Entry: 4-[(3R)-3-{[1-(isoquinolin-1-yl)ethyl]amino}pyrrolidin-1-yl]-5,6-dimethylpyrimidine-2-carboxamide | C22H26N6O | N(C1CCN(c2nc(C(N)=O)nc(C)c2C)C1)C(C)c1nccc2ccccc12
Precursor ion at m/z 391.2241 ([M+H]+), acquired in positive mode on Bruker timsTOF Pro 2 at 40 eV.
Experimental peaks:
above 30% of base peak: 156.0817 [C11H10N+]; 236.1515 [C11H18N5O+]; 262.1670 [C13H20N5O+]; 219.1249 [C11H15N4O+]; 376.2016 [C21H24N6O+]; 191.1302 [C10H15N4+]
5-30%: 163.0990 [C8H11N4+]; 189.1147 [C10H13N4+]; 174.1033 [C10H12N3+]; 191.0937 [C9H11N4O+]; 391.2247 [C22H27N6O+]; 130.0661 [C9H8N+]
CCS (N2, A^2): 195.7
